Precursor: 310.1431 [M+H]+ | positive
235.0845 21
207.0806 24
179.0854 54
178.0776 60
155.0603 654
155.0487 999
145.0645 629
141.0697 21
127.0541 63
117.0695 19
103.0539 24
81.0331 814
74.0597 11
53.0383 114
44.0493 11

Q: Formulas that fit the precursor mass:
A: C14H20ClN5O (+0.6 ppm), C13H20N5O2P (+1.2 ppm), C14H19F4NO2 (+2.0 ppm), C19H19NO3 (-2.2 ppm), C10H21FN5O3P (-2.5 ppm); 18 CHNOPSFCl formulas within 5 ppm
Q: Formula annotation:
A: C19H19NO3
Q: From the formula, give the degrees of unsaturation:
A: 11
Q: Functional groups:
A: amide, methoxy, benzene ring, furan
Q: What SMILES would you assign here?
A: O(C)CCN(Cc1ccoc1)C(=O)c1cccc2ccccc12
Q: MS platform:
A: Orbitrap ID-X
Q: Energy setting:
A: NCE 60
